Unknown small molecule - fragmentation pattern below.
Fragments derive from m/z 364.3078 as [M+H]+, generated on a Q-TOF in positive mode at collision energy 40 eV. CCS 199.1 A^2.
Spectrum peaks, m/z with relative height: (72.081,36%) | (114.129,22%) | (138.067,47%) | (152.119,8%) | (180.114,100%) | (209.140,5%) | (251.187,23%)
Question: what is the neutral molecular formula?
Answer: C20H37N5O
Question: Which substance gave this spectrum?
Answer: 3-[3,5-dimethyl-1-(propan-2-yl)-1H-pyrazol-4-yl]-1-[2-(3-ethylpiperidin-1-yl)-2-methylpropyl]urea
Question: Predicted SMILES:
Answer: CCC1CCCN(C(C)(C)CNC(=O)Nc2c(C)nn(C(C)C)c2C)C1
